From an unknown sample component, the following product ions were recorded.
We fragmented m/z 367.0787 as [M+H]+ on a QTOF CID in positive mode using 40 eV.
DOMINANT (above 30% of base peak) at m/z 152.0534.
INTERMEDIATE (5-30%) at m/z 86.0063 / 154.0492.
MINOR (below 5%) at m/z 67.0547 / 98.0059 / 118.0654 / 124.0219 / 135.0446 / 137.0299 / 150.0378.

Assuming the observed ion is [M+H]+, M is 367.0787 - 1.0073 = 366.0714 Da.
formula_candidates=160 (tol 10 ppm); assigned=C16H18N2O4S2; error=+1.7 ppm; rdbe=9
Interpretation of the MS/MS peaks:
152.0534 C8H10NS+, loss of C8H9NO4S
124.0219 C6H6NS+, loss of C10H13NO4S
86.0063 C3H4NS+, loss of C13H15NO4S
The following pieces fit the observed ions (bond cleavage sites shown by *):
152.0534 *C1(c2nccs2)CCCC1
86.0063 *c1nccs1
Verdict: N-[1-(1,3-thiazol-2-yl)cyclopentyl]-2,3-dihydro-1,4-benzodioxine-6-sulfonamide, formula C16H18N2O4S2, SMILES s1ccnc1C1(NS(=O)(=O)c2ccc3c(c2)OCCO3)CCCC1.
